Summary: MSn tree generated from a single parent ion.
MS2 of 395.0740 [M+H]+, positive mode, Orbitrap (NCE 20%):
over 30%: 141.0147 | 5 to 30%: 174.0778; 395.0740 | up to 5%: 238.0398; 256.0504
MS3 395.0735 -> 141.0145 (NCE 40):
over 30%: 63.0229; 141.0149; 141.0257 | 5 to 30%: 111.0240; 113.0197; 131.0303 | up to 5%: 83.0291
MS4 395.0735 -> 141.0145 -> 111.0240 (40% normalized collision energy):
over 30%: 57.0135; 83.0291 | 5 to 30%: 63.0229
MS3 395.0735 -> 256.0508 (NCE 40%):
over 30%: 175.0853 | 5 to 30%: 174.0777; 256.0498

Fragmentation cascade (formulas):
C15H13F2N6O3S+ -(C8H10N6O2S)-> C7H3F2O+
Question: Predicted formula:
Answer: C15H12F2N6O3S
Question: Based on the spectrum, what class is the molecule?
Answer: Benzenesulfonamides
Question: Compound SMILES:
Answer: Nc1nc(Nc2ccc(S(N)(=O)=O)cc2)nn1C(=O)c1c(F)cccc1F
